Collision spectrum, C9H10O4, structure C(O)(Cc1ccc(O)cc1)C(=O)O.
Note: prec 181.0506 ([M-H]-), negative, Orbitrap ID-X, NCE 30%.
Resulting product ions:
strong (>30%): 119.050 135.044 163.039 181.050
medium (5-30%): 72.993
weak (<5%): 44.998 107.050 134.037
